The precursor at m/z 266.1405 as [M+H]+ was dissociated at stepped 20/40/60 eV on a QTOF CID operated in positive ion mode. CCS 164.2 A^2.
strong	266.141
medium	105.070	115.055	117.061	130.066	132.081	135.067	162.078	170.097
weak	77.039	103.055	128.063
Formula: C15H15N5. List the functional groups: benzene ring. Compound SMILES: Cc1nnc2ccc(N3CCc4ccccc4C3)nn12.
